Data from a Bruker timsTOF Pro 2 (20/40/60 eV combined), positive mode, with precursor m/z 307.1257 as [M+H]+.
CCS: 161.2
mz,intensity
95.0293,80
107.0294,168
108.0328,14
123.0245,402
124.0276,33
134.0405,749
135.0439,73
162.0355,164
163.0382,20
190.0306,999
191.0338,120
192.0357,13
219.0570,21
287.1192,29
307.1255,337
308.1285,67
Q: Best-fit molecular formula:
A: C16H16F2N2O2
Q: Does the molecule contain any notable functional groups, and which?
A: amide; benzene ring; piperidine; aryl fluoride
Q: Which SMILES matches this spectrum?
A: CC1CCN(C(=O)c2ncoc2-c2ccccc2F)CC1F
